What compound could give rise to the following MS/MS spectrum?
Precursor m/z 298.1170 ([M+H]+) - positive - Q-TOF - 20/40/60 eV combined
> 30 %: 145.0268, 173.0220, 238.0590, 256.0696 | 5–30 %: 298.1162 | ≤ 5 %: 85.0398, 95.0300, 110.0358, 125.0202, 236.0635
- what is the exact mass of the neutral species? 297.1089
- Proposed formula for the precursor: C14H15F3N3O+
- Fragmentation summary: 256.0696 C11H9F3N3O+; 238.0590 C11H7F3N3+; 173.0220 C8H4F3O+; 145.0268 C7H4F3+
- What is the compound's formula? C14H14F3N3O
- Sum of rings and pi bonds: 8
- Please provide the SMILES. CC(C)n1nccc1NC(=O)c1cccc(C(F)(F)F)c1
- Name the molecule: N-[1-(propan-2-yl)-1H-pyrazol-5-yl]-3-(trifluoromethyl)benzamide
